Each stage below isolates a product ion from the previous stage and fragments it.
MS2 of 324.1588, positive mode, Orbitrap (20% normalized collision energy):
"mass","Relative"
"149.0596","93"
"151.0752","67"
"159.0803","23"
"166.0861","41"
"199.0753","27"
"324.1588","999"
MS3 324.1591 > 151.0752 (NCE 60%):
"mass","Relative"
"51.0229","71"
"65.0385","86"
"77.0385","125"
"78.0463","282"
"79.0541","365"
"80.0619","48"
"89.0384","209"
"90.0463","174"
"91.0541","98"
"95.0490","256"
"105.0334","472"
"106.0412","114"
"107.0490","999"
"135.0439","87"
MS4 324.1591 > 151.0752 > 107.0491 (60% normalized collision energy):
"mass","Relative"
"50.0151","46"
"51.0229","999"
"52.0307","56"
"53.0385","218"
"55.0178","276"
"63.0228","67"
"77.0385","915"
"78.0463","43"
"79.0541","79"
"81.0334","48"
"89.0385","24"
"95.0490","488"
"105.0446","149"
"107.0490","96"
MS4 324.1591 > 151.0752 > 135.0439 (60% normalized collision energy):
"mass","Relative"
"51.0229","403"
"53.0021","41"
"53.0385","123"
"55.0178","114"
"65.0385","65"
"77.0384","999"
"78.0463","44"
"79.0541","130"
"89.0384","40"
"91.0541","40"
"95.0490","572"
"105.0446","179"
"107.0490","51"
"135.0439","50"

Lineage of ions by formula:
C20H22NO3+ -(C11H11NO)-> C9H11O2+ -(C2H4O)-> C7H7O+
C20H22NO3+ -(C11H11NO)-> C9H11O2+ -(CH4)-> C8H7O2+
Adduct	[M+H]+
Formula	C20H21NO3
Smiles	COc1ccc(CCc2cc(=O)c3ccccc3n2C)cc1OC
